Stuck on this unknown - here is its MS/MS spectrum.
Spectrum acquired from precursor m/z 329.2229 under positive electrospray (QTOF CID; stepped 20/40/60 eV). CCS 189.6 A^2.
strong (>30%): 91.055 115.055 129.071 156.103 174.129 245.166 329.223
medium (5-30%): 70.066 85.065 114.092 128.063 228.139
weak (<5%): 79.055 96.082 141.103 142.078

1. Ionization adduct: [M+H]+
2. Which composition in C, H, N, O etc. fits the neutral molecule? C20H28N2O2
3. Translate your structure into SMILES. CC(C)CC(=O)NCCC(=O)N1CCCC1C=Cc1ccccc1
